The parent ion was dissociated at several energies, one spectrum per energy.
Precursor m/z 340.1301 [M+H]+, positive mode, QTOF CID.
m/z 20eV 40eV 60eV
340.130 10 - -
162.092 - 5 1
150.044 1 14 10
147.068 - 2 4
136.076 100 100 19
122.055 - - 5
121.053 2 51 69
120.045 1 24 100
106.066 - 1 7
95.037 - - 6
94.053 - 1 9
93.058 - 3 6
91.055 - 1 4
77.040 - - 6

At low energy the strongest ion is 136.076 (C8H10NO+), but at high energy 120.045 (C7H6NO+) outgrows it.
{"fragments": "150.044 C7H6N2O2+; 136.076 C8H10NO+; 121.053 C7H7NO+; 120.045 C7H6NO+", "formula": "C18H17N3O4", "smiles": "c1ccc(OC)c(N2CCC(Nc3ccc4oc(=O)[nH]c4c3)C2=O)c1"}
